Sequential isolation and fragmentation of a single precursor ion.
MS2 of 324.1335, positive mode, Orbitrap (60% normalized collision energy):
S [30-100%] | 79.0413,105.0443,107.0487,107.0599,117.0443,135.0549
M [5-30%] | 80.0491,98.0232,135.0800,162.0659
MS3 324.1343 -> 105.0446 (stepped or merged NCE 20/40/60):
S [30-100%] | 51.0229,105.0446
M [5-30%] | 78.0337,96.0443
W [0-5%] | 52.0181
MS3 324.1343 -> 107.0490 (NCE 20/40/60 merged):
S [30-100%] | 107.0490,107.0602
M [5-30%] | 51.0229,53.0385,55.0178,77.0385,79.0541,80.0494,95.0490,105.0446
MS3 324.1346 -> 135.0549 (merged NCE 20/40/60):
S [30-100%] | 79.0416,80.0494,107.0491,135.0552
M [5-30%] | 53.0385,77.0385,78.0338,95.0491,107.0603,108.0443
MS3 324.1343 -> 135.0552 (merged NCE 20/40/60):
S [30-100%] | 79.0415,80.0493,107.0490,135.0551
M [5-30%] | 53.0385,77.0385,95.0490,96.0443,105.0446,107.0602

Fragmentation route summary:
C18H18N3O3+ -(C11H11N3O2)-> C7H7O+
- Which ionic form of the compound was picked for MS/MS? [M+H]+
- Elemental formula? C18H17N3O3
- Structure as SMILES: CCOc1ccc(CC(=O)Nc2cc(-c3cccnc3)no2)cc1
- Putative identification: 2-(4-ETHOXYPHENYL)-N-[3-(PYRIDIN-3-YL)-1,2-OXAZOL-5-YL]ACETAMIDE
